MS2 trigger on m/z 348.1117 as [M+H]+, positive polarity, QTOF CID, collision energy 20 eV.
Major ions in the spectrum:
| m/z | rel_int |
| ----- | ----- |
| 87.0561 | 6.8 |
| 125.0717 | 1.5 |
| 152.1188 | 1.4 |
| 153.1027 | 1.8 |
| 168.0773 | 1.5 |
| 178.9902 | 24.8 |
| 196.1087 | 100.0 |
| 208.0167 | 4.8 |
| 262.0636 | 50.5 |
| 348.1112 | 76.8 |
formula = C17H18ClN3O3
smiles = Clc1c(C(=O)N2CCC(N3CCNC3=O)CC2)oc2ccccc12
